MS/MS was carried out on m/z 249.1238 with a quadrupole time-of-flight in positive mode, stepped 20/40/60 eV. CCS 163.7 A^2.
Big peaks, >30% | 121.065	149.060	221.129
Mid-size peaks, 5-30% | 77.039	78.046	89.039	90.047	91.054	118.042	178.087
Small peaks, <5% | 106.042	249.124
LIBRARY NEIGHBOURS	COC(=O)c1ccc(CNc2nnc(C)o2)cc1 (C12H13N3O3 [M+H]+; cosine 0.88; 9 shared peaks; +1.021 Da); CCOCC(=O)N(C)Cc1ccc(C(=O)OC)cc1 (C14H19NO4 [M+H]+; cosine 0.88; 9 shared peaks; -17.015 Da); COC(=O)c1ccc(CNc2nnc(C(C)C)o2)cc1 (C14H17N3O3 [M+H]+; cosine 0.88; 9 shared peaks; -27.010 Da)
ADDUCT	[M+H]+
NEUTRAL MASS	248.1161
FORMULA	C13H16N2O3
FRAGMENTS	221.129 C12H17N2O2+; 149.060 C9H9O2+; 121.065 C8H9O+; 91.054 C7H7+; 90.047 C7H6+
DIAGNOSTIC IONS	91.054 = benzyl/tropylium, 77.039 = phenyl
SMILES	COC(=O)c1ccc(CN2CCNC(=O)C2)cc1
NAME	methyl 4-[(3-oxopiperazin-1-yl)methyl]benzoate
